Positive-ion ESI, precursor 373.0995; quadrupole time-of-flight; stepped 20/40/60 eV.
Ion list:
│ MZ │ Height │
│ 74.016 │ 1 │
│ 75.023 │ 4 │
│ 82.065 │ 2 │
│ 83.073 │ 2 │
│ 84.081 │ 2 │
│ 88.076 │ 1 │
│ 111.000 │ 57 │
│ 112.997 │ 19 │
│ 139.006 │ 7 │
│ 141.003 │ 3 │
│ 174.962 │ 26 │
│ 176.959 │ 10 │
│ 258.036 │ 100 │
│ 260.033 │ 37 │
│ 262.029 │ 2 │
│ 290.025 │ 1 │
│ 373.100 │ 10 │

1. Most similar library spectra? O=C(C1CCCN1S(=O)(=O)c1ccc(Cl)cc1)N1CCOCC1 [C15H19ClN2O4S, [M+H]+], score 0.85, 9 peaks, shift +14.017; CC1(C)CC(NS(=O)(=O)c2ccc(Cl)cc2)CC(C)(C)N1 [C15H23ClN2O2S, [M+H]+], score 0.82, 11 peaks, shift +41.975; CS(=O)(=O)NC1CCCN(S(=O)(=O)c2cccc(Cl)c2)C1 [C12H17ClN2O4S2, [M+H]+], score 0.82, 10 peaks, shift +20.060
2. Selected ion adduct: [M+H]+
3. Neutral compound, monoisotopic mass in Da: 372.0911
4. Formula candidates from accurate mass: C12H14F2N8O2S (-1.7 ppm), C16H21ClN2O4S (+3.1 ppm), C22H13F5 (-4.1 ppm), C17H19F2O5P (-4.3 ppm); 147 CHNOPSFCl formulas within 10 ppm
5. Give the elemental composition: C16H21ClN2O4S
6. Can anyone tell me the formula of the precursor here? C16H22ClN2O4S+
7. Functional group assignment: amide, sulfonamide, benzene ring, piperidine, morpholine, aryl chloride
8. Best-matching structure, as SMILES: O=C(C1CCCCN1S(=O)(=O)c1ccccc1Cl)N1CCOCC1
